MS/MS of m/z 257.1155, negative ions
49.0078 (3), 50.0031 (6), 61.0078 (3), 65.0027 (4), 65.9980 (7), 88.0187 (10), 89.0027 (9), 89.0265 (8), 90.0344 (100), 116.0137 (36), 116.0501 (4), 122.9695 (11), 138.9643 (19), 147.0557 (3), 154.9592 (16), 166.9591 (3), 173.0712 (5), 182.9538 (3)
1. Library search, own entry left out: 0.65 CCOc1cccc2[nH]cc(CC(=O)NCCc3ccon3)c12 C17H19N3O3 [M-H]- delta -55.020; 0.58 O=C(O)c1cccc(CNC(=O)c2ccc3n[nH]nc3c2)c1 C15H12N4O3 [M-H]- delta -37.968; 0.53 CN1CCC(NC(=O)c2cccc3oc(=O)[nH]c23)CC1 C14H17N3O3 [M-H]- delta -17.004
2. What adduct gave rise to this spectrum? [M-H]-
3. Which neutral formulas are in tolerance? C8H19FN2O6 (+0.2 ppm), C12H14N6O (-0.5 ppm), C14H17F3O (-1.4 ppm), C11H18N2O5 (+4.7 ppm), C9H15FN6O2 (-4.9 ppm); 8 CHNOPSFCl formulas within 5 ppm
4. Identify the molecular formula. C12H14N6O
5. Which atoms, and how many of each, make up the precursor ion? C12H13N6O-
6. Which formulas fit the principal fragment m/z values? 173.0712 C10H9N2O-; 116.0137 C7H2NO-; 90.0344 C6H4N-; 89.0265 C6H3N-; 89.0027 C6HO-; 88.0187 C6H2N-; 65.0027 C4HO-; 50.0031 C3N-
7. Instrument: Orbitrap ID-X
8. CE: NCE 60%
